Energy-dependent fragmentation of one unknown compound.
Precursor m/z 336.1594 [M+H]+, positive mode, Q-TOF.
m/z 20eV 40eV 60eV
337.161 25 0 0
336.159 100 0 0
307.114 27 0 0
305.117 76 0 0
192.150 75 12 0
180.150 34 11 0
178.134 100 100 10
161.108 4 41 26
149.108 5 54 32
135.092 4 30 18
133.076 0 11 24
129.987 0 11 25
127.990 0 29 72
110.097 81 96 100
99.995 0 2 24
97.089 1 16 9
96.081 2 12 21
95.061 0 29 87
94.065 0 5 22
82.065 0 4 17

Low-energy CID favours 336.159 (C16H23ClN5O+), whereas high-energy CID favours 110.097 (C7H12N+).
1. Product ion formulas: 305.117 C15H18ClN4O+, 192.150 C11H18N3+, 180.150 C10H18N3+, 178.134 C10H16N3+, 161.108 C10H13N2+, 149.108 C9H13N2+, 135.092 C8H11N2+, 133.076 C8H9N2+
2. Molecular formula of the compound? C16H22ClN5O
3. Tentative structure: CN1CCCC(CNC(=O)c2cc(Cl)c[nH]2)C1c1ccnn1C
